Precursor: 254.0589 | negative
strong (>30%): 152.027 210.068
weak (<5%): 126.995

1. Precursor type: [M-H]-
2. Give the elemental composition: C12H14ClNO3
3. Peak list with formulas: 210.068 C11H13ClNO-; 152.027 C8H7ClN-
4. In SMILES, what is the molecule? O=C(O)C(c1ccc(Cl)cc1)N1CCOCC1
5. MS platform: Orbitrap ID-X
6. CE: NCE 20%
